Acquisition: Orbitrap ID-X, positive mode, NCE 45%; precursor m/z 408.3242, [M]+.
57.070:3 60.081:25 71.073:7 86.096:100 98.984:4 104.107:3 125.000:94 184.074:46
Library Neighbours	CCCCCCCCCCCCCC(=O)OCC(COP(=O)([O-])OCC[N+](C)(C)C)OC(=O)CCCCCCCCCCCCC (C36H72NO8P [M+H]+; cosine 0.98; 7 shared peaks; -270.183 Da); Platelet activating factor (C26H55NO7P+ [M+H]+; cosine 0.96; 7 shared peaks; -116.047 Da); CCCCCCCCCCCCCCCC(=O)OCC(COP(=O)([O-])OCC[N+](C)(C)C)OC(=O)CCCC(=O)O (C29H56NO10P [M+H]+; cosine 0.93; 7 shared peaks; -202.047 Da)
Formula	C21H47NO4P+
Name	Miltefosine
Smiles	CCCCCCCCCCCCCCCCOP(=O)(O)OCC[N+](C)(C)C
